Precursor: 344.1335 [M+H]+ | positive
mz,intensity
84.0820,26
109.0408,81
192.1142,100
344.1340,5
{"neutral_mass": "343.1256", "formula": "C14H16F3N5O2", "fragments": "84.0820 C5H10N+", "name": "1-(3-methyl-1H-pyrazole-5-carbonyl)-2-[5-(2,2,2-trifluoroethyl)-1,3,4-oxadiazol-2-yl]piperidine", "smiles": "Cc1cc(C(=O)N2CCCCC2c2nnc(CC(F)(F)F)o2)[nH]n1", "instrument": "Bruker timsTOF Pro 2", "collision_energy": "stepped 20/40/60 eV", "ccs": "176.0"}
